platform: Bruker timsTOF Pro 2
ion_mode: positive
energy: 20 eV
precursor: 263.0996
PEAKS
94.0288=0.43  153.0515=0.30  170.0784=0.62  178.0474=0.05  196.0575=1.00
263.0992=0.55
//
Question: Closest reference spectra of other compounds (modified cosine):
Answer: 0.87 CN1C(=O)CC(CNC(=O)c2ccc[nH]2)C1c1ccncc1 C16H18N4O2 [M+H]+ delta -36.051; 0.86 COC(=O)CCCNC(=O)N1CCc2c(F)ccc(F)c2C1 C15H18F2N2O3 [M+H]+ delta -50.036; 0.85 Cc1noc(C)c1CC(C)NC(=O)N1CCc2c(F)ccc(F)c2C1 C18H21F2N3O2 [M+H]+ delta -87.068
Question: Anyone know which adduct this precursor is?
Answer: [M+H]+
Question: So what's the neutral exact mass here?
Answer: 262.0918
Question: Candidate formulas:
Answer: C14H12F2N2O (+2.1 ppm), C6H16F2N4O3S (+4.6 ppm), C14H15FN2S (-6.4 ppm), C7H15N6O3P (-7.6 ppm), C8H15ClN6O2 (-8.3 ppm); 22 CHNOPSFCl formulas within 10 ppm
Question: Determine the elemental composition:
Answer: C14H12F2N2O
Question: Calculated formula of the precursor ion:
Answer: C14H13F2N2O+
Question: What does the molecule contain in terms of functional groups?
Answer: amide, benzene ring, aryl fluoride
Question: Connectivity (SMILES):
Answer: O=C(c1ccc[nH]1)N1CCc2c(F)ccc(F)c2C1
Question: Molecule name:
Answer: 5,8-difluoro-2-(1H-pyrrole-2-carbonyl)-1,2,3,4-tetrahydroisoquinoline
